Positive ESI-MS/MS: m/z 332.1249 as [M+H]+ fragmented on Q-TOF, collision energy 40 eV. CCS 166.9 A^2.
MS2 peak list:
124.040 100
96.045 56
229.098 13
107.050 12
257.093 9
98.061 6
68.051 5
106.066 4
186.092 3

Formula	C16H17N3O5
Smiles	N(CC(=O)O)C(=O)Cc1ccc(NC(=O)c2oc(C)nc2C)cc1
